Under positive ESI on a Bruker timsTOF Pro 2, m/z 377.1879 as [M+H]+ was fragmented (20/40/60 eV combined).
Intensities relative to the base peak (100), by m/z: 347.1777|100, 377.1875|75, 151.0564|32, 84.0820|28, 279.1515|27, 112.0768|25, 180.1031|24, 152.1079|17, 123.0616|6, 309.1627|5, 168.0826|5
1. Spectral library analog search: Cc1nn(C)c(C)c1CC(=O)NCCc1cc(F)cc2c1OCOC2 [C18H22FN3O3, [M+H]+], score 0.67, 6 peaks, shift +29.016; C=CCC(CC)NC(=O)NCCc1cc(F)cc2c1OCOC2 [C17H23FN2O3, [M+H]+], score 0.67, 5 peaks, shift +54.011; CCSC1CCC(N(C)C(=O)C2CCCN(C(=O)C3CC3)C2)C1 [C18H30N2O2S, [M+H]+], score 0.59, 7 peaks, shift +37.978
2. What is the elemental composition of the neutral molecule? C20H25FN2O4
3. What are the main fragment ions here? 347.1777 C19H24FN2O3+, 151.0564 C9H8FO+, 84.0820 C5H10N+
4. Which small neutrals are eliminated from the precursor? CH2O (formaldehyde) to 347.1777
5. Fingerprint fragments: 84.0820 = tetrahydropyridinium (piperidine type)
6. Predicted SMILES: O=C(NCCc1cc(F)cc2c1OCOC2)C1CCCN(C(=O)C2CC2)C1
